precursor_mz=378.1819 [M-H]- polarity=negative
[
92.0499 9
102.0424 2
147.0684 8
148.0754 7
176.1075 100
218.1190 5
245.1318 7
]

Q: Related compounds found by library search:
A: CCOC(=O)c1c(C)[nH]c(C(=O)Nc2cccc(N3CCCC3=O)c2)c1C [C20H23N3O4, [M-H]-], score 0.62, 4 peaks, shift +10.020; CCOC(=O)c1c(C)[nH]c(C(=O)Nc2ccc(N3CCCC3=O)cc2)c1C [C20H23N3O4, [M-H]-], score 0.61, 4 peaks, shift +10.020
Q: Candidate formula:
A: C22H25N3O3
Q: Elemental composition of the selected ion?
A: C22H24N3O3-
Q: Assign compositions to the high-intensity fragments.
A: 218.1190 C13H16NO2-, 176.1075 C11H14NO-, 148.0754 C9H10NO-, 147.0684 C9H9NO-, 92.0499 C6H6N-
Q: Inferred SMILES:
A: N1(c2ccccc2)CCC(NC(=O)c2ccc(C(=O)N(CC)CC)cc2)C1=O
Q: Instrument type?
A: Bruker timsTOF Pro 2
Q: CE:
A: 60 eV
Q: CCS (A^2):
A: 207.5
